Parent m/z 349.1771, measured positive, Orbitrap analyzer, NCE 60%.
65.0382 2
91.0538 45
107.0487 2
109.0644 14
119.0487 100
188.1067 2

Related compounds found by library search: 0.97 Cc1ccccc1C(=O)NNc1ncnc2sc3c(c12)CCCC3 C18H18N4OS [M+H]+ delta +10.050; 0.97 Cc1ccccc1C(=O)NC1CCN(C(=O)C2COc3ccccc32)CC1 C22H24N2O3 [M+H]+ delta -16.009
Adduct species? [M+H]+
Which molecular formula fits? C19H20N6O
Which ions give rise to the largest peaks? 119.0487 C8H7O+; 91.0538 C7H7+
Compound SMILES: Cc1ccccc1C(=O)N1CCN(c2cc(-n3cccn3)ncn2)CC1
